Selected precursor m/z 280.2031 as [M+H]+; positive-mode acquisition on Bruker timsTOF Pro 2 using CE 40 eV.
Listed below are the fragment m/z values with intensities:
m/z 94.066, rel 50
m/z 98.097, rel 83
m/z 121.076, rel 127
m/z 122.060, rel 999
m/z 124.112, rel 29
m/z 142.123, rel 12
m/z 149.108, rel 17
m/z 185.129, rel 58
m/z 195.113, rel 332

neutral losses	C5H11N (piperidine) to 195.113
formula	C15H25N3O2
smiles	Cc1ccc(C(=O)NC(CO)CN2CCCCC2)n1C
